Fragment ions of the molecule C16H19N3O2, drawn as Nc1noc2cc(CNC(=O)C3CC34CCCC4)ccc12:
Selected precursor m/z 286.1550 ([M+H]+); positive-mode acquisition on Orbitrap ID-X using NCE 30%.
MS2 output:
strong (>30%): 147.0550
medium (5-30%): 123.0801 164.0817 227.0817 286.1553
